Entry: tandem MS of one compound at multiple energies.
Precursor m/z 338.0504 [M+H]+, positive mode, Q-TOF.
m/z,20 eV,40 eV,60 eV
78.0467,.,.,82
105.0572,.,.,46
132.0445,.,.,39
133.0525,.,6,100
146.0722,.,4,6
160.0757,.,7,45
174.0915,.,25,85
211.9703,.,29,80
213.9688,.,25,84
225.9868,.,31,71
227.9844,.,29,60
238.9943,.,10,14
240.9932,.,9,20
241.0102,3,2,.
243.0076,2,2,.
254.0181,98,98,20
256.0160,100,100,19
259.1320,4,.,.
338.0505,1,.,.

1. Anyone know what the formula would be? C14H16BrN3O2
2. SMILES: Cc1nnc(CN2CC(C)Oc3cc(C)c(Br)cc32)o1
3. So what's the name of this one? 6-bromo-2,7-dimethyl-4-[(5-methyl-1,3,4-oxadiazol-2-yl)methyl]-3,4-dihydro-2H-1,4-benzoxazine
